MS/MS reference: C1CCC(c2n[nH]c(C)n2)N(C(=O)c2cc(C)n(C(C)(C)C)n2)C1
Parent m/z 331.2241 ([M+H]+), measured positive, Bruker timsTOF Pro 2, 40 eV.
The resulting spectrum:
mz,intensity
109.040,100
150.103,78
167.130,43
84.082,19
275.162,12
84.057,9
192.115,9
178.098,6
Ion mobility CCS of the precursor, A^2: 183.6
